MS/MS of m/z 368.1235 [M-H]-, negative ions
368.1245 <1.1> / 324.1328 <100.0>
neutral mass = 369.1300
formula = C17H18F3N3O3
fragments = 324.1328 C16H17F3N3O-
groups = carboxylic acid; amide; benzene ring; pyrazole; trifluoromethyl
name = 1-{4-[ethyl(propan-2-yl)carbamoyl]phenyl}-5-(trifluoromethyl)-1H-pyrazole-4-carboxylic acid
smiles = CCN(C(=O)c1ccc(-n2ncc(C(=O)O)c2C(F)(F)F)cc1)C(C)C
instrument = Bruker timsTOF Pro 2
collision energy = 20 eV
ccs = 205.4
